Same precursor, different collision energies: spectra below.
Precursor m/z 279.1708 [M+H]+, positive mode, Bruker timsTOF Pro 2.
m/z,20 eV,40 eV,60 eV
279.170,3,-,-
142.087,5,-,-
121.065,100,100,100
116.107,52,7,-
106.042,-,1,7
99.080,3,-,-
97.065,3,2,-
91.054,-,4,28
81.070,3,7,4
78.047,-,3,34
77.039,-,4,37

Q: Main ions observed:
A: 121.065 C8H9O+; 116.107 C6H14NO+; 91.054 C7H7+; 78.047 C6H6+; 77.039 C6H5+
Q: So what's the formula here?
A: C15H22N2O3
Q: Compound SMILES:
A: COc1ccc(CNC(=O)NCCC2CCCO2)cc1
Q: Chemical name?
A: 1-[(4-methoxyphenyl)methyl]-3-[2-(oxolan-2-yl)ethyl]urea
